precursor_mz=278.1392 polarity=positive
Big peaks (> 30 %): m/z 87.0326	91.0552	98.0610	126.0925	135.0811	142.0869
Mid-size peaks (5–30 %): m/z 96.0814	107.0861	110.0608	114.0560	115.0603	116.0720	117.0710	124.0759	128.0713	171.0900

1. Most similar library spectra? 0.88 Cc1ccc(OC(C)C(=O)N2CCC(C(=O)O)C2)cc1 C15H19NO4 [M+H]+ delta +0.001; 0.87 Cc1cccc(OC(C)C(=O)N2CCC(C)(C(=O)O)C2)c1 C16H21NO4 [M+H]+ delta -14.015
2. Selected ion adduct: [M+H]+
3. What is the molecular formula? C15H19NO4
4. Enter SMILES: c1(C)cccc(OC(C)C(=O)N2CCC(C(=O)O)C2)c1
5. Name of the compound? 1-[2-(3-methylphenoxy)propanoyl]pyrrolidine-3-carboxylic acid
6. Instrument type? Bruker timsTOF Pro 2
7. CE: 40 eV
8. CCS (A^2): 166.0
